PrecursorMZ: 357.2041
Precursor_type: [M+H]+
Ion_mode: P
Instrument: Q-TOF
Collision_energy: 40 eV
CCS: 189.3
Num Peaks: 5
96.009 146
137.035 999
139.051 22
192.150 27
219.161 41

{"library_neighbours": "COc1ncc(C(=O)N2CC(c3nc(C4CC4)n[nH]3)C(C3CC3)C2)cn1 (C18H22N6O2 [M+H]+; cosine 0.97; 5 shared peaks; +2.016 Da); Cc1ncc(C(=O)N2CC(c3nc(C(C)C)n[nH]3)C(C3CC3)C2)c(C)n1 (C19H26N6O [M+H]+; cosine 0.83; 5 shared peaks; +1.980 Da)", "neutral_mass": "356.1961", "candidate_formulas": "C18H24N6O2 (+2.1 ppm), C14H30ClFN4O3 (-6.2 ppm), C11H29N6O5P (+8.8 ppm); 48 CHNOPSFCl formulas within 10 ppm", "formula": "C18H24N6O2", "groups": "amide, methoxy, pyrrolidine, pyrimidine", "name": "5-[(3R,4R)-3-cyclopropyl-4-[3-(propan-2-yl)-1H-1,2,4-triazol-5-yl]pyrrolidine-1-carbonyl]-2-methoxypyrimidine", "smiles": "COc1ncc(C(=O)N2CC(c3nc(C(C)C)n[nH]3)C(C3CC3)C2)cn1"}
